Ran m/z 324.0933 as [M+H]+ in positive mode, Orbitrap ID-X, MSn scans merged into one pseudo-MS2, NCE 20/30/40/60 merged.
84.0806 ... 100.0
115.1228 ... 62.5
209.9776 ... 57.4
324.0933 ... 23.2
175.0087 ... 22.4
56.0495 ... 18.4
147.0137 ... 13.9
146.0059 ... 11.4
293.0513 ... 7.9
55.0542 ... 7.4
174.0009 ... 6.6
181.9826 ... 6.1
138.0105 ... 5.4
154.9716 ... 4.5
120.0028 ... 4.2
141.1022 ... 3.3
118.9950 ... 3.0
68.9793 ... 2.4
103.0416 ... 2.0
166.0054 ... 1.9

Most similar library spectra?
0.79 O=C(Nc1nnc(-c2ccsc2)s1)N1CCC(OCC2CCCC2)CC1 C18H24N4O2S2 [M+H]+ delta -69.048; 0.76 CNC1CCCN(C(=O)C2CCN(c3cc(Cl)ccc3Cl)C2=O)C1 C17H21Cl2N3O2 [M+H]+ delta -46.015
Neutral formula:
C15H18ClN3OS
Peak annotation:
209.9776 C9H5ClNOS+; 115.1228 C6H15N2+; 84.0806 C5H10N+
Which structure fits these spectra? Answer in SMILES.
c1(C(=O)N2CCCC(NC)C2)c[nH]cc1-c1ccc(Cl)s1
